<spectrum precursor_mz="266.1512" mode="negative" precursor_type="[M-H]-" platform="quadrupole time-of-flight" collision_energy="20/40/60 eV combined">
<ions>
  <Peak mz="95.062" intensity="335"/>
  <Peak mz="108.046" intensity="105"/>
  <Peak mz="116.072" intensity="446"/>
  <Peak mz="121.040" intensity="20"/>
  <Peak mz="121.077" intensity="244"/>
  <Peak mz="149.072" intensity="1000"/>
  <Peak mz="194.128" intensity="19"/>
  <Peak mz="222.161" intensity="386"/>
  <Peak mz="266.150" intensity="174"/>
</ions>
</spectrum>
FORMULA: C13H21N3O3
FRAGMENTS: 222.161 C12H20N3O-, 149.072 C8H9N2O-, 116.072 C5H10NO2-
RDBE: 5
SMILES: n1(C(C)C(=O)N(CCC)CC(=O)O)nc(C)cc1C
